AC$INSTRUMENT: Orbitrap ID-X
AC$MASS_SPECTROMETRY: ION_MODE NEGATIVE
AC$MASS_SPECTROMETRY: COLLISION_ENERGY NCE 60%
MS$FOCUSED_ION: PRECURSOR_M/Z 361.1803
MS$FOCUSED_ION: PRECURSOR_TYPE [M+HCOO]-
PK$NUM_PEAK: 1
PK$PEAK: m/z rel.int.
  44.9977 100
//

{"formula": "C15H28N2O3S", "smiles": "CC(C)CS(=O)(=O)C1CCN(C(=O)NC2CCCC2)CC1"}
